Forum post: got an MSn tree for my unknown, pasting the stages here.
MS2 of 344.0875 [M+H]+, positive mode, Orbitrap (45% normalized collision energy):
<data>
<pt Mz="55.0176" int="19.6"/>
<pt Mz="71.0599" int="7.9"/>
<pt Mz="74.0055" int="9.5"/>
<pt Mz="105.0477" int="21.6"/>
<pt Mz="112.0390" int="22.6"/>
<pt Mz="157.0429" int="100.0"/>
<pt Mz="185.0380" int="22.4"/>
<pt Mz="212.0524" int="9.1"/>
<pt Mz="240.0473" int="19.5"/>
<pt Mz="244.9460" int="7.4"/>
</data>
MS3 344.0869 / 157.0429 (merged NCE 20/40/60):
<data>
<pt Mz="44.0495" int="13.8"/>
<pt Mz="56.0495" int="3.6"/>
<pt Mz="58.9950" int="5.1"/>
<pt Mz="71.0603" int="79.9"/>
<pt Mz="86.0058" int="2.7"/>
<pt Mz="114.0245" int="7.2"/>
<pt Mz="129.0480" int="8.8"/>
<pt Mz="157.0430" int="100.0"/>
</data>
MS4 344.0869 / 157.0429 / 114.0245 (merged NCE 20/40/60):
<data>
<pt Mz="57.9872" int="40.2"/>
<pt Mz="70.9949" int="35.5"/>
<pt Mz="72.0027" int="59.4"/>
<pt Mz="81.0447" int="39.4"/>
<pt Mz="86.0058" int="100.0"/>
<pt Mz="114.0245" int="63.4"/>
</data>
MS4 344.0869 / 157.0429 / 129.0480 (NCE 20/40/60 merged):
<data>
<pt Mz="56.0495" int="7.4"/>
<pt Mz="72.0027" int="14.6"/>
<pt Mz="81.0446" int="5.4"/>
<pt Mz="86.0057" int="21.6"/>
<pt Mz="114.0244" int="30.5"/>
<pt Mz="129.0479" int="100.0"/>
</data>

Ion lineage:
C14H16F2N3O3S+, minus C8H7F2NO2 gives C6H9N2OS+, minus C2H3O gives C4H6N2S+
C14H16F2N3O3S+, minus C8H7F2NO2 gives C6H9N2OS+, minus CO gives C5H9N2S+
Empirical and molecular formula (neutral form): C14H15F2N3O3S. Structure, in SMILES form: CN=C1SC(CC(=O)Nc2ccc(OC(F)F)cc2)C(=O)N1C.
